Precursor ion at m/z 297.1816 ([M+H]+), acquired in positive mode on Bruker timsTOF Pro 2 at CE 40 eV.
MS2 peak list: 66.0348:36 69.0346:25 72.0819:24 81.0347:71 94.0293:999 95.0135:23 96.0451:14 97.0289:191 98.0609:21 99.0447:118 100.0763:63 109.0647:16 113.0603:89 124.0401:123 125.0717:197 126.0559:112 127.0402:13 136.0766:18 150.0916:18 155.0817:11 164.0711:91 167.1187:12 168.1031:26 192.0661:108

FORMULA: C15H24N2O4
SMILES: COC(=O)C1(CNC(=O)C2(C(=O)N(C)C(C)C)CC2)CC1
